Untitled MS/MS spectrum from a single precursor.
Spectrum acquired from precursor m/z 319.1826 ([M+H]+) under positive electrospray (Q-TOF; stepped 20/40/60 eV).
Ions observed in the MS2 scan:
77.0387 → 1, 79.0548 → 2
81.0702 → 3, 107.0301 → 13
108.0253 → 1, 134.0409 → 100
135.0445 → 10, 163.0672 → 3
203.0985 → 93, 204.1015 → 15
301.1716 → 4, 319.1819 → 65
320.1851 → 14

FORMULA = C18H23FN2O2
NAME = 2-fluoro-4-{[2-(4-hydroxy-4-methyloxan-3-yl)pyrrolidin-1-yl]methyl}benzonitrile
SMILES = CC1(O)CCOCC1C1CCCN1Cc1ccc(C#N)c(F)c1
